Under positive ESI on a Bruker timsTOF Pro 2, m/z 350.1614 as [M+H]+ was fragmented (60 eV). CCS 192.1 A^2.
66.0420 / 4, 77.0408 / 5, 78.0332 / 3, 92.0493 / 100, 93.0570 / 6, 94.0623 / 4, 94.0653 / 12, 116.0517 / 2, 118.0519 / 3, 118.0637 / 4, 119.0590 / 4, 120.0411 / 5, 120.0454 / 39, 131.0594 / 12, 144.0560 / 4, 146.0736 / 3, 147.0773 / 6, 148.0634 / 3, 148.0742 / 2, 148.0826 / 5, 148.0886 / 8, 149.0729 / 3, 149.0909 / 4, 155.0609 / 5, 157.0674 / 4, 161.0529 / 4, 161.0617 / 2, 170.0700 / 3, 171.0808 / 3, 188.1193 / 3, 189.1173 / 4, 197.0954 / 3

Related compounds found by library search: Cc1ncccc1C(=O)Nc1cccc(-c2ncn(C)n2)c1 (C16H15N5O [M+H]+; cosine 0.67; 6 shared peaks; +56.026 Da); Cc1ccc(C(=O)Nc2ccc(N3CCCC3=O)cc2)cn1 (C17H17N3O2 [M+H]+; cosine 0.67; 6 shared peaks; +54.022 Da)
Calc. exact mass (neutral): 349.1539
Formulas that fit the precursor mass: C19H19N5O2 (+0.7 ppm), C17H24N3O3P (-4.0 ppm), C13H24ClN5O4 (+7.0 ppm), C11H26ClF2N5OS (+7.6 ppm); 54 CHNOPSFCl formulas within 10 ppm
Write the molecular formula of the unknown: C19H19N5O2
Annotate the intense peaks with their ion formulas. 120.0454 C7H6NO+; 94.0653 C6H8N+; 92.0493 C6H6N+
Predicted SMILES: CC(=O)Nc1cc(C)nn1-c1ccc(NC(=O)c2cccnc2C)cc1
